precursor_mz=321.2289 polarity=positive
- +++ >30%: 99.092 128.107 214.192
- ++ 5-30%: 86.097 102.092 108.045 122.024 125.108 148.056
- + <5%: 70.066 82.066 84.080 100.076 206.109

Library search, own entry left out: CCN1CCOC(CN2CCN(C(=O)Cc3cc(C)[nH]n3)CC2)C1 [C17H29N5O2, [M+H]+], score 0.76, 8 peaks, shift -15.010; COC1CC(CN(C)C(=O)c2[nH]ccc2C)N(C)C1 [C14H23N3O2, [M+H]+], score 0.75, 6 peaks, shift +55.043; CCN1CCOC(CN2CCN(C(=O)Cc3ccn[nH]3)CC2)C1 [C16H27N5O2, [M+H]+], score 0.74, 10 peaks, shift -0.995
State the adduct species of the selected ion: [M+H]+
Which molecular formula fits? C17H28N4O2
Q: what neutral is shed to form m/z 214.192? C6H5NO
SMILES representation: CCN1CCOC(CN2CCN(C(=O)c3[nH]ccc3C)CC2)C1
Library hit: 4-ethyl-2-{[4-(3-methyl-1H-pyrrole-2-carbonyl)piperazin-1-yl]methyl}morpholine
Instrument: Bruker timsTOF Pro 2
Which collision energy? 40 eV
CCS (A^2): 178.2
